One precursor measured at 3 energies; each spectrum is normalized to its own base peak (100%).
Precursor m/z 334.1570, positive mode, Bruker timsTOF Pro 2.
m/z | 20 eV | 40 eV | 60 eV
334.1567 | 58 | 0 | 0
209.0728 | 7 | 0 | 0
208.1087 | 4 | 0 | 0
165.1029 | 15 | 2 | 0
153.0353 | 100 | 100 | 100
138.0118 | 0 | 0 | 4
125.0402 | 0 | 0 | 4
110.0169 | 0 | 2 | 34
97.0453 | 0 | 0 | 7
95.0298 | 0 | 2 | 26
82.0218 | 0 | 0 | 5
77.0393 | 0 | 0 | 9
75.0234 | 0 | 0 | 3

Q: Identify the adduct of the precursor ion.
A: [M+H]+
Q: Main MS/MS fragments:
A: 153.0353 C8H6FO2+; 95.0298 C6H4F+
Q: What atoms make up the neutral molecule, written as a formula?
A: C17H20FN3O3
Q: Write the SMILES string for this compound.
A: COc1ccc(C(=O)NC2CCC(Cc3nnc(C)o3)C2)c(F)c1
